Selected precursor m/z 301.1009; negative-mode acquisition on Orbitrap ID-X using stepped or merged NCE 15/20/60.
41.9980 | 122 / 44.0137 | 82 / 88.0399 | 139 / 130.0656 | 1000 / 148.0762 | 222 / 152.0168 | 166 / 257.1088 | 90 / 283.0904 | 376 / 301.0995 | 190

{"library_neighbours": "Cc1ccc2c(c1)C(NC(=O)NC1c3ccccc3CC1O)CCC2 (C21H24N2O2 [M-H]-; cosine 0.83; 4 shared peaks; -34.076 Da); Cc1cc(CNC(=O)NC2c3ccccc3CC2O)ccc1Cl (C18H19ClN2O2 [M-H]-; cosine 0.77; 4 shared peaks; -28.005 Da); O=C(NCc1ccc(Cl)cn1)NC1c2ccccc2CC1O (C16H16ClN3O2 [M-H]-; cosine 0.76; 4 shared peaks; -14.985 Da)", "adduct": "[M-H]-", "neutral_mass": "302.1089", "formula": "C16H18N2O2S", "neutral_losses": "H2O (water) to 283.0904", "groups": "alcohol, urea, benzene ring, thiophene", "smiles": "Cc1ccc(CNC(=O)NC2c3ccccc3CC2O)s1"}
